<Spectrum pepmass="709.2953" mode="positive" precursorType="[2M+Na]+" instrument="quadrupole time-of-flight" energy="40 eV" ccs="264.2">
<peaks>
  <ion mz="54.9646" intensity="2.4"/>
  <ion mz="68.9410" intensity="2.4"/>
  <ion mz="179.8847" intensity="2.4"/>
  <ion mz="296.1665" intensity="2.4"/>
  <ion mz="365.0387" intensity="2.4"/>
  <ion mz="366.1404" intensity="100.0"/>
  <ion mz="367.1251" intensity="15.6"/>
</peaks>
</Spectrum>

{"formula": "C18H21N3O4"}
